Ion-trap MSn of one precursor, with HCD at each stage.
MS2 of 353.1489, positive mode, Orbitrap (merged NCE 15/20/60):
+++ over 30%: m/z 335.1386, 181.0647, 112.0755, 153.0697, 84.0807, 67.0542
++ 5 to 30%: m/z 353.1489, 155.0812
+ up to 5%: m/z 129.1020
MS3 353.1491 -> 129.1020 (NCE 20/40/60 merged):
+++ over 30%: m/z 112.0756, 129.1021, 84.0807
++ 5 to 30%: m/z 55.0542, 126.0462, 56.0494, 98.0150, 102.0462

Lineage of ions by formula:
C20H21N2O4+ -(C14H8O3)-> C6H13N2O+
Adduct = [M+H]+
Formula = C20H20N2O4
Smiles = C1CN(C(=O)c2ccccc2-c2ccccc2C(=O)O)CCC1C(N)=O
Name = 2'-(4-carbamoylpiperidine-1-carbonyl)-[1,1'-biphenyl]-2-carboxylic acid
